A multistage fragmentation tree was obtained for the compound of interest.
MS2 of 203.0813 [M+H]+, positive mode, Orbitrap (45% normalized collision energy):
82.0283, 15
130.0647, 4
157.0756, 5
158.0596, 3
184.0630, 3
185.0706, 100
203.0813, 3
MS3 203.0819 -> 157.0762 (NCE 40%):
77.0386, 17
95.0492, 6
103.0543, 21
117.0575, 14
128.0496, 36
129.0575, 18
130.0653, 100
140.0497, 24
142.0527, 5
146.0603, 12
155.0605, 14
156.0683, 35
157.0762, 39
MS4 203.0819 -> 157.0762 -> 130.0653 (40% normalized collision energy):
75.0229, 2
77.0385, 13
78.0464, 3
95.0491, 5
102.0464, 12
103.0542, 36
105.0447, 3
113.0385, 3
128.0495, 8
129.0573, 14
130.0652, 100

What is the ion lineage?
C11H11N2O2+ -(CH2O2)-> C10H9N2+ -(CHN)-> C9H8N+
{"formula": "C11H10N2O2", "smiles": "O=c1c2ccccc2nc2n1CCC2O", "name": "Vasicinone"}
